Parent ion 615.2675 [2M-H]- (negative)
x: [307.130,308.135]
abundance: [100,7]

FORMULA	C15H20N2O5
INSTRUMENT	Bruker timsTOF Pro 2
COLLISION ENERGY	20 eV
CCS	237.8
